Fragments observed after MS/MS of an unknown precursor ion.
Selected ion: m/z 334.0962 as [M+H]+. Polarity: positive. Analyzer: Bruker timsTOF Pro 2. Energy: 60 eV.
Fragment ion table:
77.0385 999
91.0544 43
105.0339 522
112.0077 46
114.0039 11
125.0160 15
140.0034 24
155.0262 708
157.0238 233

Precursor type [M+H]+; M(neutral) = 334.0962 - 1.0073 = 333.0889 Da.
Mass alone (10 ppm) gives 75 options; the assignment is C16H16ClN3O3, error +2.7 ppm, RDBE 10.
MS2 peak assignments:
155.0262 C8H8ClO+, loss of C8H9N3O2
112.0077 C6H5Cl+, loss of C10H12N3O3
105.0339 C7H5O+, loss of C9H12ClN3O2
91.0544 C7H7+, loss of C9H10ClN3O3; benzyl/tropylium
77.0385 C6H5+, loss of C10H12ClN3O3; phenyl
Fragment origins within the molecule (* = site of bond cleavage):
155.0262 *Cc1ccc(OC)c(Cl)c1
112.0077 *c1ccc(*)c(Cl)c1
105.0339 *c1ccc(OC)c(*)c1
Record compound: N-[(3-chloro-4-methoxyphenyl)methyl]-2-cyclopropyl-6-oxo-1,6-dihydropyrimidine-4-carboxamide [C16H16ClN3O3] COc1ccc(CNC(=O)c2cc(=O)[nH]c(C3CC3)n2)cc1Cl
